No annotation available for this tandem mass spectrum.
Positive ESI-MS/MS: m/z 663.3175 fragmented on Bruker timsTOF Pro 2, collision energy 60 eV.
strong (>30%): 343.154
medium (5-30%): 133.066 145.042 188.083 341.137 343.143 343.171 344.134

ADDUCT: [2M+Na]+
FRAGMENTS: 343.154 C19H20N4NaO+, 188.083 C10H10N3O+
FORMULA: C19H20N4O
RDBE: 12
SMILES: C1C(c2ccccc2)N(C(=O)c2cnn3ccccc23)CCN1C
